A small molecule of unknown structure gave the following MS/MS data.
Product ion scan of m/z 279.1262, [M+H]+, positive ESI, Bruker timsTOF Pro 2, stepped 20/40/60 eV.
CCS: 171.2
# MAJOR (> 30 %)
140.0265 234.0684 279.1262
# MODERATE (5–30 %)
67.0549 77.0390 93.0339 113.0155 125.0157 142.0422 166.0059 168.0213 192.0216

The [M+H]+ assignment implies a neutral mass of 279.1262 - 1.0073 = 278.1189 Da.
Candidates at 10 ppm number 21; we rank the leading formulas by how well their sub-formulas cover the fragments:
C15H19ClN2O +1.2 ppm, 96%
C14H19N2O2P +1.8 ppm, 92%
C10H16F2N4O3 -0.4 ppm, 83%
C8H18F4N4S +0.3 ppm, 49%
C8H16ClFN8 +6.7 ppm, 47%
Taking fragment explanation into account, C15H19ClN2O ranks highest (+1.2 ppm; RDBE 7).
Peak-by-peak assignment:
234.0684 C13H13ClNO+, loss of dimethylamine or ethylamine (C2H7N)
168.0213 C8H7ClNO+, loss of C7H13N
142.0422 C7H9ClN+, loss of C8H11NO
140.0265 C7H7ClN+, loss of C8H13NO
113.0155 C6H6Cl+, loss of C9H14N2O
93.0339 C6H5O+, loss of C9H15ClN2
77.0390 C6H5+, loss of C9H15ClN2O; phenyl
Substructures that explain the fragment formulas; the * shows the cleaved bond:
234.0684 *Cc1cc(NC(=O)C2CC=CC2)ccc1Cl
168.0213 *Cc1cc(NC(*)=O)ccc1Cl
142.0422 *Cc1cc(N*)ccc1Cl
140.0265 *Cc1cc(N*)ccc1Cl
This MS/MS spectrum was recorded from N(C)(C)Cc1cc(NC(=O)C2CC=CC2)ccc1Cl, which has the formula C15H19ClN2O.
